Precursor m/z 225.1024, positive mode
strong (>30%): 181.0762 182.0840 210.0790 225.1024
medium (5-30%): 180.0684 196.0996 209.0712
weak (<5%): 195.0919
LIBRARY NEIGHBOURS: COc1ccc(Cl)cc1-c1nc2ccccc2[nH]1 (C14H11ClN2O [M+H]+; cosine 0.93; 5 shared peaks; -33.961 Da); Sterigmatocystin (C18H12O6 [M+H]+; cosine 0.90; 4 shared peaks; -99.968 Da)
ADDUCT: [M]+
FORMULA: C14H13N2O+
PRECURSOR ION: C14H13N2O+
SMILES: COc1cccc2c1nc1ccccc1[n+]2C
NAME: 1-methoxy-5-methylphenazin-5-ium
INSTRUMENT: Orbitrap ID-X
COLLISION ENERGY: NCE 20/45/60 merged
